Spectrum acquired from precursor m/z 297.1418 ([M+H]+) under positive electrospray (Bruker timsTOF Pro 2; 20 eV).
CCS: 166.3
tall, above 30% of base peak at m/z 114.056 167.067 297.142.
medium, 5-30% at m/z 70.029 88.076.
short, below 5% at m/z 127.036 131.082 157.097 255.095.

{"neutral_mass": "296.1336", "fragments": "167.067 C10H9F2+, 131.082 C5H11N2O2+, 127.036 C7H5F2+, 114.056 C5H8NO2+, 88.076 C4H10NO+, 70.029 C3H4NO+", "formula": "C15H18F2N2O2", "rdbe": "7", "groups": "urea, benzene ring, morpholine, aryl fluoride", "smiles": "O=C(NC(c1cc(F)ccc1F)C1CC1)N1CCOCC1"}
